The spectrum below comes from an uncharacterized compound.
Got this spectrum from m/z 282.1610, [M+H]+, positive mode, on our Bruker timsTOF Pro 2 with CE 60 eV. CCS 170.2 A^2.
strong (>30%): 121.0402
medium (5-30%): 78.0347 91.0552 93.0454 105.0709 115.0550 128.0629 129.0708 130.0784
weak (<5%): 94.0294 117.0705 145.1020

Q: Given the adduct [M+H]+, what is the neutral mass? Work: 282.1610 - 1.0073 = 281.1537 Da.
Exam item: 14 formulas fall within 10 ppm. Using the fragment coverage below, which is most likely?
C14H20FN3O2 -0.8 ppm, 100%
C17H19N3O +3.2 ppm, 100%
C14H23N3OS -8.7 ppm, 100%
Rather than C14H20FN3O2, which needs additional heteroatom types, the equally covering C17H19N3O is selected (+3.2 ppm, RDBE 10).
Annotated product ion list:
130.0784 C10H10+, loss of C7H10N3O
129.0708 C10H9+, loss of C7H11N3O
121.0402 C6H5N2O+, loss of C11H15N
115.0550 C9H7+, loss of C8H13N3O
105.0709 C8H9+, loss of C9H11N3O
All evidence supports C17H19N3O with the connectivity Cc1cccc(C2CCCN2C(=O)Nc2cccnc2)c1.
